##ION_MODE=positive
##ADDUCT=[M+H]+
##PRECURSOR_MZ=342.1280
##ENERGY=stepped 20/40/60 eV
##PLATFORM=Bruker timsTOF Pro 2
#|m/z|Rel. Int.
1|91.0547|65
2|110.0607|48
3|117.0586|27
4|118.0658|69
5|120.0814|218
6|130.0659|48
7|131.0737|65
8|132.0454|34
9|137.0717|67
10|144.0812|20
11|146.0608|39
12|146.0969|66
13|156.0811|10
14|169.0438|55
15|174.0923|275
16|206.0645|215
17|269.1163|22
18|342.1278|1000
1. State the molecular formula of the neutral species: C18H19N3O2S
2. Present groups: lactam, thioether, benzene ring, pyrimidine
3. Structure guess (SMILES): Cc1ccc(N2CCC(Sc3nc(=O)ccn3C3CC3)C2=O)cc1
